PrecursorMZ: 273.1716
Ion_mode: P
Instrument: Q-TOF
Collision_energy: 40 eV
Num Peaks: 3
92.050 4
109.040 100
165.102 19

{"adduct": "[M+H]+", "candidate_formulas": "C7H22ClFN8 (+1.2 ppm), C15H20N4O (+2.2 ppm), C13H25N2O2P (-3.8 ppm), C9H22F2N4O3 (-6.1 ppm); 10 CHNOPSFCl formulas within 10 ppm", "formula": "C15H20N4O", "fragments": "165.102 C9H13N2O+, 109.040 C5H5N2O+, 92.050 C6H6N+", "smiles": "Cc1ccnc(NC(=O)c2cnn(CC(C)C)c2C)c1"}
